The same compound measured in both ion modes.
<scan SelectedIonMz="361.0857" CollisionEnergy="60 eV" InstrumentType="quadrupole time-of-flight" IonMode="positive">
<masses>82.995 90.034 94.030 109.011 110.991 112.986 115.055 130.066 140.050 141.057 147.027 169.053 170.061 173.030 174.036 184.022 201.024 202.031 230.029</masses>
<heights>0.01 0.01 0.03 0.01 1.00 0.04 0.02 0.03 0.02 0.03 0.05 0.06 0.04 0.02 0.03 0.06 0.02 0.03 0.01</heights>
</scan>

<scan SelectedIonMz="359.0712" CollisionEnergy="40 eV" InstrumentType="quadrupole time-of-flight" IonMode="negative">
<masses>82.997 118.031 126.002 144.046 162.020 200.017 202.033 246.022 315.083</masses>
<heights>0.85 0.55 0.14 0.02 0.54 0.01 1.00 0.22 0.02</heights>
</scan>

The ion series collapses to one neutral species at 360.0784 from 361.0857 as [M+H]+, 360.0785 from 359.0712 as [M-H]-.
1. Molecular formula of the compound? C17H16N2O5S
2. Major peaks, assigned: from the [M+H]+ precursor, 202.031 C11H8NOS+; 184.022 C11H6NS+; 170.061 C11H8NO+; 112.986 C4HO4+; 110.991 C5H3OS+
3. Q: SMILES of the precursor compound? C1OCCN(C(=O)c2cccc(NC(=O)c3cccs3)c2)C1C(=O)O
